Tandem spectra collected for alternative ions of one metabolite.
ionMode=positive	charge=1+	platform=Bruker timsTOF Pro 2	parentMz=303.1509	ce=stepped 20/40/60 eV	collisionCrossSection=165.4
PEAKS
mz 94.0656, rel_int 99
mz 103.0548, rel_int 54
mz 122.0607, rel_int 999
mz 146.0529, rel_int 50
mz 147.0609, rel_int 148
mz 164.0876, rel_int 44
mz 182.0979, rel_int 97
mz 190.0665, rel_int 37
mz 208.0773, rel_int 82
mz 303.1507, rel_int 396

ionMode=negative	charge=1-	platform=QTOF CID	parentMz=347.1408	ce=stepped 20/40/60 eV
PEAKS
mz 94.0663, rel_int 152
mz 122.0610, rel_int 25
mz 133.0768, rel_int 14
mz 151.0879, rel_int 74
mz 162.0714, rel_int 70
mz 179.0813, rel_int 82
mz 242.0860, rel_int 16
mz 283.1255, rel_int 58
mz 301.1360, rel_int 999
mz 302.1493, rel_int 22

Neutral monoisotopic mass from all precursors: 302.1436 from 303.1509 as [M+H]+; 302.1426 from 347.1408 as [M+HCOO]-.
Formula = C17H19FN2O2
Fragments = from the [M+H]+ precursor, 208.0773 C11H11FNO2+; 182.0979 C10H13FNO+; 147.0609 C10H8F+; 103.0548 C8H7+; 94.0656 C6H8N+
Smiles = Cc1cc(C)c(C(=O)N2CC(O)CC2c2cccc(F)c2)[nH]1
Name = 1-(3,5-dimethyl-1H-pyrrole-2-carbonyl)-5-(3-fluorophenyl)pyrrolidin-3-ol
